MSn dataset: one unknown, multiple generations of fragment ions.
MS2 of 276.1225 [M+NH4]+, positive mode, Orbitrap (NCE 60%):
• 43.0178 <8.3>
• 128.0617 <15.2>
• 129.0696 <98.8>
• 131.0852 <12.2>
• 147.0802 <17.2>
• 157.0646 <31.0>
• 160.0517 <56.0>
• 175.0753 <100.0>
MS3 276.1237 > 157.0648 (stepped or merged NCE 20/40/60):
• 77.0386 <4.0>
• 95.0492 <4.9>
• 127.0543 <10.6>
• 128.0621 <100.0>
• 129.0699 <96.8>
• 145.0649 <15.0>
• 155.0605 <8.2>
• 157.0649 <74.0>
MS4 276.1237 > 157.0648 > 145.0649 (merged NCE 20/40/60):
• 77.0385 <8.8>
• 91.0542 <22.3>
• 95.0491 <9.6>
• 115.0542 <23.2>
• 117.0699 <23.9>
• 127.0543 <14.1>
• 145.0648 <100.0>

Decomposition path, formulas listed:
C15H18NO4+ -(C4H9NO3)-> C11H9O+ -(C)-> C10H9O+
1. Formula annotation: C15H14O4
2. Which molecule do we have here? Acetomenaphthone
3. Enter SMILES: CC(=O)Oc1cc(C)c(OC(C)=O)c2ccccc12
